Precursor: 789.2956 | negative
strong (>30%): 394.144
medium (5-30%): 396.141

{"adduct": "[2M-H]-", "neutral_mass": "395.1513", "formula": "C21H22ClN5O", "instrument": "Bruker timsTOF Pro 2", "collision_energy": "20 eV", "ccs": "278.1"}
